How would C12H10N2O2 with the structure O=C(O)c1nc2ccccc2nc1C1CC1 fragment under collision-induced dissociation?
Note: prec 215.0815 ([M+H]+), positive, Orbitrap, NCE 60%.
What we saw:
# big peaks
169.076 [C11H9N2+], 168.068 [C11H8N2+], 115.054
# mid-size peaks
156.068 [C10H8N2+], 95.049, 129.045 [C8H5N2+], 41.039 [C3H5+], 170.084 [C11H10N2+], 120.044, 142.065, 102.034, 65.038, 92.049
# small peaks
155.060 [C10H7N2+], 140.049 [C10H6N+], 51.023, 105.045, 96.044
